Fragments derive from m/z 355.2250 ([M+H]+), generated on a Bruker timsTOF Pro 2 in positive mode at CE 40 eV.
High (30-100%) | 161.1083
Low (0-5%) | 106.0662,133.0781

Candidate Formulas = C19H26N6O (+2.6 ppm), C18H31ClN4O (-2.6 ppm), C14H32FN4O3P (-5.3 ppm); 33 CHNOPSFCl formulas within 10 ppm
Formula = C19H26N6O
Fragments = 161.1083 C10H13N2+
Smiles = NC(=O)c1cnn2c1CC(CNCc1ccc(N3CCCC3)nc1)CC2
Name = 5-[({[6-(pyrrolidin-1-yl)pyridin-3-yl]methyl}amino)methyl]-4H,5H,6H,7H-pyrazolo[1,5-a]pyridine-3-carboxamide
